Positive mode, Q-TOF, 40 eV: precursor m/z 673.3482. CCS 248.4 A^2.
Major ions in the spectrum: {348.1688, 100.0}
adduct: [2M+Na]+
formula: C19H23N3O2
fragments: 348.1688 C19H23N3NaO2+
